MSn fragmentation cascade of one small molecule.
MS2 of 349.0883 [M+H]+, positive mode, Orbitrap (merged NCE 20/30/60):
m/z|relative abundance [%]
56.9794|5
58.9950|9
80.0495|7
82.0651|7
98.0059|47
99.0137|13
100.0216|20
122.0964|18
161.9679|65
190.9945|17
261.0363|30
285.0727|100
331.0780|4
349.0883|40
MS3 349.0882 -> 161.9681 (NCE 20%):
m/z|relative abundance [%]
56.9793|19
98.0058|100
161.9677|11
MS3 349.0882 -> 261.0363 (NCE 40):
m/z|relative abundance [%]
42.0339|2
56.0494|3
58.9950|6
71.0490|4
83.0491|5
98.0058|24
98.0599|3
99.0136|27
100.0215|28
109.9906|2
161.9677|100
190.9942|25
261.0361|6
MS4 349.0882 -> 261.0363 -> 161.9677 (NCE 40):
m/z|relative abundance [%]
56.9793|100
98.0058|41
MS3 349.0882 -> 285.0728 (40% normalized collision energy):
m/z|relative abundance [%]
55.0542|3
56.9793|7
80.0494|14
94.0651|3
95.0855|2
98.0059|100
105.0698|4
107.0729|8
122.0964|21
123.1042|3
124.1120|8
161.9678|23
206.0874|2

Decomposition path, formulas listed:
C13H21N2O5S2+ -(C9H17NO3)-> C4H4NO2S2+
C13H21N2O5S2+ -(C4H8O2)-> C9H13N2O3S2+ -(C5H9NO)-> C4H4NO2S2+
C13H21N2O5S2+ -(CH4O3)-> C12H17N2O2S2+
Question: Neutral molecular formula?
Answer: C13H20N2O5S2
Question: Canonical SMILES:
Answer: Cc1ncc(S(=O)(=O)N2CCC(O)(C(C)(C)C(=O)O)CC2)s1
